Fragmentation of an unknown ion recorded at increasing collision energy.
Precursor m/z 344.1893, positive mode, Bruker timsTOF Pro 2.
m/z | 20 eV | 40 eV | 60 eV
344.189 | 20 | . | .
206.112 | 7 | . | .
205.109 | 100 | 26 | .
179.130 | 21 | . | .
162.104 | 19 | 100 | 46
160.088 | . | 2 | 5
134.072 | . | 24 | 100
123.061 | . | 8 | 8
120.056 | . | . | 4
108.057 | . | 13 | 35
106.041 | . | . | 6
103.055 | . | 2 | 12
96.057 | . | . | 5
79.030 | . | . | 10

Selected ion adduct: [M+H]+. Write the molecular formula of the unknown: C18H22FN5O. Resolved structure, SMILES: c1(F)ccccc1CCNC(=O)NC1CCCN(c2ncccn2)C1. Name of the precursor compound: 3-[2-(2-fluorophenyl)ethyl]-1-[1-(pyrimidin-2-yl)piperidin-3-yl]urea.
